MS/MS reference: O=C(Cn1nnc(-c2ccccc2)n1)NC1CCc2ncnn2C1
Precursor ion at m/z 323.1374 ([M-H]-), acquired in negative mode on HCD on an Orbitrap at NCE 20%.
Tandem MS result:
30-100%: 102.0344,159.0670 [C8H7N4-],163.0620 [C7H7N4O-],323.1369 [C15H15N8O-] | 5-30%: 41.9981 [CNO-],104.0501,145.0514 [C7H5N4-],203.0569 | 0-5%: 120.0563 [C6H6N3-],146.0243,192.0885,295.1310
